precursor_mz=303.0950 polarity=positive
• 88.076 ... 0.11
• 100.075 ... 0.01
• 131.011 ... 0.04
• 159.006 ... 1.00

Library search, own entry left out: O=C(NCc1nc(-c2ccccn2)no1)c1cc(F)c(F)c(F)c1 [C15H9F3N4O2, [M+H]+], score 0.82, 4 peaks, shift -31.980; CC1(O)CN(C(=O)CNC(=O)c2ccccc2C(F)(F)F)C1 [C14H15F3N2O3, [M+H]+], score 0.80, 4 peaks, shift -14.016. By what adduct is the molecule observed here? [M+H]+. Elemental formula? C13H13F3N2O3. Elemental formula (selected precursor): C13H14F3N2O3+. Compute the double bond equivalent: 7. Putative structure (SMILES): O=C(NCC(=O)N1CCOCC1)c1ccc(F)c(F)c1F. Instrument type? Bruker timsTOF Pro 2. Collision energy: 40 eV. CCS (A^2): 163.5.
